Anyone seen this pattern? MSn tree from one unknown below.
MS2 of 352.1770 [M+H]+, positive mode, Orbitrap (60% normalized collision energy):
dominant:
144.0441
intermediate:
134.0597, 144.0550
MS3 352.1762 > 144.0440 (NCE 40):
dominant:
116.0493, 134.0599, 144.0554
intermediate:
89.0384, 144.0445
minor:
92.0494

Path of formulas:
C19H22N5O2+ -(C10H16N4O)-> C9H6NO+
Which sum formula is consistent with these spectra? C19H21N5O2
Top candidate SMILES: CN(C)c1cncc(OC2CCN(C(=O)c3ccc4[nH]ccc4c3)C2)n1
